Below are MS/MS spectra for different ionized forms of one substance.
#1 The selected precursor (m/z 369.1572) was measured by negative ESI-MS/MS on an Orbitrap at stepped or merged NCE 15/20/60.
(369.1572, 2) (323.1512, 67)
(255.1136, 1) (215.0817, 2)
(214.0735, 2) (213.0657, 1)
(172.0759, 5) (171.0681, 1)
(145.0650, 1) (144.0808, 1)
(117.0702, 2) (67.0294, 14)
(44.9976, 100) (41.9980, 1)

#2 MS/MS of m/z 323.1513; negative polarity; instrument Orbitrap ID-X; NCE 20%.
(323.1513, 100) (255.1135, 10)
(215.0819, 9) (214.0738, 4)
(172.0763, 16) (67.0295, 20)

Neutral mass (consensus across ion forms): 324.1590 from 369.1572 as [M+HCOO]-; 324.1586 from 323.1513 as [M-H]-
1. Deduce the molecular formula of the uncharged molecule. C18H20N4O2
2. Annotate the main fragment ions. from the [M-H]- precursor, 255.1135 C15H15N2O2-, 215.0819 C12H11N2O2-, 214.0738 C12H10N2O2-, 172.0763 C11H10NO-, 67.0295 C3H3N2-
3. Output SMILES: Cc1ccc(-c2cc(CC(=O)NCCCn3ccnc3)no2)cc1
